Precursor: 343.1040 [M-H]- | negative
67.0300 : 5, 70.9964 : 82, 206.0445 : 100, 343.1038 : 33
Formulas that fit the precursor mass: C18H23Cl2FO (+0.8 ppm), C17H17FN4OS (+1.6 ppm), C19H18ClFN2O (+6.1 ppm), C13H19F3O7 (+8.7 ppm), C14H18ClF5N2 (+9.9 ppm); 79 CHNOPSFCl formulas within 10 ppm. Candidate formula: C17H17FN4OS. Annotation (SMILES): Cc1nc(Cc2ccc(F)cc2)sc1C(=O)NCCn1ccnc1. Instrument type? Bruker timsTOF Pro 2. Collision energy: 20/40/60 eV combined. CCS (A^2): 190.0.
